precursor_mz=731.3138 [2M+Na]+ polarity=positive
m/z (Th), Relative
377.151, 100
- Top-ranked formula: C17H26N2O4S
- Composition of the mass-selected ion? C34H52N4NaO8S2+
- Instrument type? Bruker timsTOF Pro 2
- CE: 40 eV
- CCS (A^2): 258.2
